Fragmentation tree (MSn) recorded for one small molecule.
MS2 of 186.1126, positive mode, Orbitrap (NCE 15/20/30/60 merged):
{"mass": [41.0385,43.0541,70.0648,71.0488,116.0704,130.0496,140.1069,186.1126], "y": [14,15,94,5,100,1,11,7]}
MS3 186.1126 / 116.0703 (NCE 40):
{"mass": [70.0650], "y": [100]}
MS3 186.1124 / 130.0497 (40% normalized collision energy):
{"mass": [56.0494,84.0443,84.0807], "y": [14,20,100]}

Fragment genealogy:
C9H16NO3+, minus C4H6O gives C5H10NO2+
C9H16NO3+, minus C4H8 gives C5H8NO3+
Q: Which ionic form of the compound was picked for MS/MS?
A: [M+H]+
Q: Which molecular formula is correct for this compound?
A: C9H15NO3
Q: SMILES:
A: CC(C)C(=O)N1CCCC1C(=O)O
